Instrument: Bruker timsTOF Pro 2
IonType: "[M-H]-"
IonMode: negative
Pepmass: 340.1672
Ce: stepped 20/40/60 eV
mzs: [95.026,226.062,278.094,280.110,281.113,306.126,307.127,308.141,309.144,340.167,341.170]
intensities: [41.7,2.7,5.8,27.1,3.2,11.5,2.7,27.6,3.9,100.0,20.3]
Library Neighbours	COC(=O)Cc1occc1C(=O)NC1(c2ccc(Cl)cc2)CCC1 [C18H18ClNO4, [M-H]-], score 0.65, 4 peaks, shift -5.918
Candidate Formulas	C11H25ClFN7O2 (+0.7 ppm), C19H23N3O3 (+1.6 ppm), C16H30ClF2NS (-3.2 ppm), C13H25F2N3O5 (-5.1 ppm); 42 CHNOPSFCl formulas within 10 ppm
Formula	C19H23N3O3
Neutral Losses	CH4O (methanol) to 308.141
Name	1-(2-methoxyethyl)-N-{3-[(2-oxo-1,2-dihydropyrimidin-1-yl)methyl]phenyl}cyclobutane-1-carboxamide
Smiles	COCCC1(C(=O)Nc2cccc(Cn3cccnc3=O)c2)CCC1
